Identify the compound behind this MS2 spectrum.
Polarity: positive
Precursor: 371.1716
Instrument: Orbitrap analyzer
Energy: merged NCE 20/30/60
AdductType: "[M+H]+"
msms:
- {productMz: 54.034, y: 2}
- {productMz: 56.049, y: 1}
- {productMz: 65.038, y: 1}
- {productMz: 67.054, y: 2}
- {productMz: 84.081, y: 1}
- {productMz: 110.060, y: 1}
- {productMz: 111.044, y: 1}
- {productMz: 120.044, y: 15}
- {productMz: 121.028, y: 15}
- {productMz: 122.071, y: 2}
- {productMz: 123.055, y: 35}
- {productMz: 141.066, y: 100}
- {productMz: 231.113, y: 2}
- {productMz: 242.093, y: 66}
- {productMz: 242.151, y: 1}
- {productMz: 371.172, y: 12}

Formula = C19H22N4O4
Groups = carboxylic acid, amide, benzene ring, piperidine, pyrazole
Smiles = Cc1cc(C(=O)Nc2ccc(C(=O)N3CCC(C(=O)O)CC3)cc2)nn1C
